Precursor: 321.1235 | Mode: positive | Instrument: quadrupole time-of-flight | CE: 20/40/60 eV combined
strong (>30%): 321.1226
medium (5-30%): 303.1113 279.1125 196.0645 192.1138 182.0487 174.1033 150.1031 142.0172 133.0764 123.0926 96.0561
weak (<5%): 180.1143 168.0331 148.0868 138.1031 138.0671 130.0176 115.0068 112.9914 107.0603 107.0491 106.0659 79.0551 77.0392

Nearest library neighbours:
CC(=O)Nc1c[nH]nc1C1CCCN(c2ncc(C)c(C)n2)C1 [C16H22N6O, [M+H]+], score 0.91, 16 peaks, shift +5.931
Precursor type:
[M+H]+
Which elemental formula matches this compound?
C14H17ClN6O
Note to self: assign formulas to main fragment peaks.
279.1125 C12H16ClN6+; 182.0487 C8H9ClN3+; 150.1031 C8H12N3+; 142.0172 C5H5ClN3+; 96.0561 C4H6N3+
Which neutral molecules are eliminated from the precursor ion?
C2H2O (ketene) to 279.1125
Give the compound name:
N-{3-[1-(5-chloropyrimidin-2-yl)piperidin-3-yl]-1H-pyrazol-4-yl}acetamide
Any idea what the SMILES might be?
CC(=O)Nc1c[nH]nc1C1CCCN(c2ncc(Cl)cn2)C1
